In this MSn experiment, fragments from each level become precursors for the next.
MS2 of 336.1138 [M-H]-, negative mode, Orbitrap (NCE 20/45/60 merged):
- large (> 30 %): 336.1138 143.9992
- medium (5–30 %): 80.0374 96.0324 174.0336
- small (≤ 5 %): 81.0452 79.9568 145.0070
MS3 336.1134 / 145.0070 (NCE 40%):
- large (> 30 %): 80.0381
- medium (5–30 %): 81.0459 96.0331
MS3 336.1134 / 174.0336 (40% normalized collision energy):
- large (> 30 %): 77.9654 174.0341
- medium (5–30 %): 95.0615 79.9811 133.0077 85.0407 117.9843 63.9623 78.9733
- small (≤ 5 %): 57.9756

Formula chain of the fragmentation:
C14H18N5O3S-, minus C10H13N3O gives C4H5N2O2S-
C14H18N5O3S-, minus C9H10N2O gives C5H8N3O2S-
Formula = C14H19N5O3S
Smiles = O(C)c1ccnc(N2CCN(S(=O)(=O)c3cn[nH]c3C)CC2)c1
